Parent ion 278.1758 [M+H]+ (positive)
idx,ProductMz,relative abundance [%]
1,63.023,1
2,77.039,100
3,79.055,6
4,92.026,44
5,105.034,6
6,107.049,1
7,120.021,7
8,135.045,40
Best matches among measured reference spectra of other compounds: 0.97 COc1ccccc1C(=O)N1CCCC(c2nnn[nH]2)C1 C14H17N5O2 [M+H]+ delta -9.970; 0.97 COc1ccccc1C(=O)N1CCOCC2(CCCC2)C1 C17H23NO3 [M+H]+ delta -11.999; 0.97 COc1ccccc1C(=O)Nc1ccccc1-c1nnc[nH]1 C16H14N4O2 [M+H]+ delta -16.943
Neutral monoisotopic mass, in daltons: 277.1678
Composition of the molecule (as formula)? C16H23NO3
Key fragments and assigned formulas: 135.045 C8H7O2+, 92.026 C6H4O+, 77.039 C6H5+
What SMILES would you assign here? CCOCC1CCN(C(=O)c2ccccc2OC)CC1
Best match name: 4-(ethoxymethyl)-1-(2-methoxybenzoyl)piperidine
Instrument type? Bruker timsTOF Pro 2
CE: 60 eV
CCS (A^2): 166.2
